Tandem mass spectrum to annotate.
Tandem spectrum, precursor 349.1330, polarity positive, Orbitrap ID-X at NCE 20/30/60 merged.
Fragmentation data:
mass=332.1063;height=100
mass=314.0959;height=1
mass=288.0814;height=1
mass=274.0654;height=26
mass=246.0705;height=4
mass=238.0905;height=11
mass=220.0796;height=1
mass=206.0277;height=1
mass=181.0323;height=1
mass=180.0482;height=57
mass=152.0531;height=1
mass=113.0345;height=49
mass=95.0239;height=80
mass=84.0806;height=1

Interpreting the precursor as [M+H]+ gives M = 349.1330 - 1.0073, i.e. 348.1257 Da.
Mass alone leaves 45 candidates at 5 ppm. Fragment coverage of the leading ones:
C16H20N4O3S +0.3 ppm, 100%
C13H21FN4O4S -3.0 ppm, 100%
C10H21N8O2PS +3.3 ppm, 100%
Candidate C16H20N4O3S preferred (+0.3 ppm, RDBE 9); candidates such as C13H21FN4O4S achieve the same coverage only with more heteroatom kinds.
So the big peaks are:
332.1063 C16H18N3O3S+, loss of ammonia (H3N)
274.0654 C13H12N3O2S+, loss of C3H9NO
246.0705 C12H12N3OS+, loss of C4H9NO2
238.0905 C12H16NO2S+, loss of C4H5N3O
180.0482 C9H10NOS+, loss of C7H11N3O2
95.0239 C4H3N2O+, loss of C12H18N2O2S
Bond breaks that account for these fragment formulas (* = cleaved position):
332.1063 *C(=O)c1c(NC(=O)c2ccn[nH]2)sc2c1CC(C)(C)OC2(C)C
238.0905 *c1sc2c(c1C(N)=O)CC(C)(C)OC2(C)C
95.0239 *C(=O)c1ccn[nH]1
The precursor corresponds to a C16H20N4O3S species with structure c1cc(C(=O)Nc2sc3c(c2C(N)=O)CC(C)(C)OC3(C)C)[nH]n1.
